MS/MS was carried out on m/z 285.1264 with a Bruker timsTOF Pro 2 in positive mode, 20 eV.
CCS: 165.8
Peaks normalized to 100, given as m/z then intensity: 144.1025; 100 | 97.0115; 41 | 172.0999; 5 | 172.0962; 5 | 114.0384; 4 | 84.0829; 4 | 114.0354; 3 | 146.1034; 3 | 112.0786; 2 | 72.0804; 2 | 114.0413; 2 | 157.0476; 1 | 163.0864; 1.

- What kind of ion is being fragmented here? [M+H]+
- Determine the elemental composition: C13H20N2O3S
- Putative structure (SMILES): COCC(=O)NC(C(=O)NCc1ccsc1)C(C)C
- Known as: (2S)-2-(2-methoxyacetamido)-3-methyl-N-[(thiophen-3-yl)methyl]butanamide
